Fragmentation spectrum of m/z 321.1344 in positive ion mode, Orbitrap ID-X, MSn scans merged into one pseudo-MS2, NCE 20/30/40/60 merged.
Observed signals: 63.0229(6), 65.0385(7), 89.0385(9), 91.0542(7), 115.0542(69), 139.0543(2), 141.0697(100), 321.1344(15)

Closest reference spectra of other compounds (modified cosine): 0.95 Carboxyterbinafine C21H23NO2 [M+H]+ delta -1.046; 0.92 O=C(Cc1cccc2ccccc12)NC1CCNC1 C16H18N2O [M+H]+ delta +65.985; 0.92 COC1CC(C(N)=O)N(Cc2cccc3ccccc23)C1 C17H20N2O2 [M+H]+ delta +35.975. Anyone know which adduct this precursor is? [M+H]+. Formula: C18H16N4O2. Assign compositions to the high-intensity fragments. 141.0697 C11H9+; 91.0542 C7H7+. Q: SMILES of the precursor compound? O=c1c2cnn(CCO)c2ncn1Cc1cccc2ccccc12.
